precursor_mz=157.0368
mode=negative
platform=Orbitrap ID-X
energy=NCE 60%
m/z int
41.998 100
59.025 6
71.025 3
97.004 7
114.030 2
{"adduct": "[M-H]-", "neutral_mass": "158.0440", "formula": "C4H6N4O3", "precursor_ion": "C4H5N4O3-", "diagnostic_ions": "41.998 = cyanate", "smiles": "NC(=O)NC1NC(=O)NC1=O", "name": "allantoin", "reported_from": "Aristolochia mollissima, Aristolochia kaempferi, Solanum lycopersicum and others"}
